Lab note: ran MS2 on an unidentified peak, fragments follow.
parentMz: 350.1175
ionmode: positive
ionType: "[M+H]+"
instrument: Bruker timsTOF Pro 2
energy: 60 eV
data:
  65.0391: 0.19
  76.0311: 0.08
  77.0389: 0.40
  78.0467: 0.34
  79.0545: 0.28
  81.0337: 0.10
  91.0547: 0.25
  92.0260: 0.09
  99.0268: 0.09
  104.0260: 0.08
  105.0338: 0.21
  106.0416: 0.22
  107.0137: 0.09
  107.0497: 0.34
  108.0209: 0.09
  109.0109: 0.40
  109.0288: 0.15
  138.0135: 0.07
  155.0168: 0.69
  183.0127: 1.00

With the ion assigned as [M+H]+, the free molecule has mass 350.1175 - 1.0073 = 349.1102.
Accurate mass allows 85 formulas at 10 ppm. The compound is C16H19N3O4S (+1.7 ppm, 9 rings plus double bonds).
Consistent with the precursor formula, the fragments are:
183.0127 C8H7O3S+, loss of C8H13N3O
155.0168 C7H7O2S+, loss of C9H13N3O2
109.0109 C6H5S+, loss of C10H15N3O4
107.0497 C7H7O+, loss of C9H13N3O3S
79.0545 C6H7+, loss of C10H13N3O4S
78.0467 C6H6+, loss of C10H14N3O4S
77.0389 C6H5+, loss of C10H15N3O4S; phenyl
Structural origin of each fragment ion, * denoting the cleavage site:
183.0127 *C(=O)c1cccc(S(C)(=O)=O)c1
155.0168 *c1cccc(S(C)(=O)=O)c1
107.0497 *C(=O)c1cccc(*)c1
79.0545 *c1cccc(*)c1
Taken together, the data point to Cc1nc(C2CCCN(C(=O)c3cccc(S(C)(=O)=O)c3)C2)no1 (C16H19N3O4S).
